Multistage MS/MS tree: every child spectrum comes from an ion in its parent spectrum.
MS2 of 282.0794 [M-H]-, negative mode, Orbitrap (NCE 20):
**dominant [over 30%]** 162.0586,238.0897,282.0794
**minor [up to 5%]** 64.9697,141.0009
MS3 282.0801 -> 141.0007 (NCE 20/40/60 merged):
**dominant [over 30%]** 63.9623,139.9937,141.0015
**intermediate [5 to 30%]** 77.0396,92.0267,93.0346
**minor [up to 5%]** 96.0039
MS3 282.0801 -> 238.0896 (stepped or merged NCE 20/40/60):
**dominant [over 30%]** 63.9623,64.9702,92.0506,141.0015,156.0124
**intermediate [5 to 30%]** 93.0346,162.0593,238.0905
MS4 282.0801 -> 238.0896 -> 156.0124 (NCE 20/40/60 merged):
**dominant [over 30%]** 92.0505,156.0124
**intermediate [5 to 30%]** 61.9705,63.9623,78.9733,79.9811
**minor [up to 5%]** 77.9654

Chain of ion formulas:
C13H16NO4S- -(C7H11NO2)-> C6H5O2S-
C13H16NO4S- -(CO2)-> C12H16NO2S- -(C6H10)-> C6H6NO2S-
Assigned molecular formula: C13H17NO4S. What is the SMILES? O=C(O)c1cccc(S(=O)(=O)N2CCCCCC2)c1.
